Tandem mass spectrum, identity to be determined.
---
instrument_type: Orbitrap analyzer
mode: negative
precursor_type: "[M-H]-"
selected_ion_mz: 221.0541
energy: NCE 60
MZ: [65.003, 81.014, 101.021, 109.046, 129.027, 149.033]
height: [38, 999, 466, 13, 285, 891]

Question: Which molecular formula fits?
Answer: C8H9F3N2O2
Question: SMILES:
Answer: n1(CCC(=O)O)nc(C(F)(F)F)cc1C
